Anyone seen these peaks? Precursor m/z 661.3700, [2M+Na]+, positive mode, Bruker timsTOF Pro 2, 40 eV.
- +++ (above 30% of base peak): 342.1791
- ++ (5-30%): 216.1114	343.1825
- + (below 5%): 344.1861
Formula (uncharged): C17H25N3O3
Annotated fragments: 342.1791 C17H25N3NaO3+, 216.1114 C10H15N3NaO+
SMILES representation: O=C(N1CCCC(c2noc(C3CC3)n2)C1)C1(O)CCCCC1
